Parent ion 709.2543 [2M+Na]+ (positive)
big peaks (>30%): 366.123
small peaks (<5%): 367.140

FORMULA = C18H18FN3O3
RDBE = 11
INSTRUMENT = Bruker timsTOF Pro 2
COLLISION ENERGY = 20 eV
CCS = 251.3
